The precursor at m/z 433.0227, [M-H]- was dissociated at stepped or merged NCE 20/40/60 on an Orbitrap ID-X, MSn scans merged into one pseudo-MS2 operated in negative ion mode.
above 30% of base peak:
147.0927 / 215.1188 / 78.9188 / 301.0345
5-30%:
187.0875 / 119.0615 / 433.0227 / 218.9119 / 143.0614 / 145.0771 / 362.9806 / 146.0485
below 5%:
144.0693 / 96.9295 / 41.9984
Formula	C19H19BrN2O3S
Smiles	O=C(C1CC1)N1CCCc2ccc(NS(=O)(=O)c3ccc(Br)cc3)cc21
